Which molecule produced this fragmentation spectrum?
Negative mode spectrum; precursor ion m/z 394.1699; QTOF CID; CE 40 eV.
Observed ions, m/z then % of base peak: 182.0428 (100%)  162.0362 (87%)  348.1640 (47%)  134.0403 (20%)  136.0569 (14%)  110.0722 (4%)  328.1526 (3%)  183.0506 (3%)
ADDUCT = [M+HCOO]-
FORMULA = C17H21F2N5O
SMILES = Cn1cnnc1C1CCN(C(=O)NCc2ccc(C(F)F)cc2)CC1
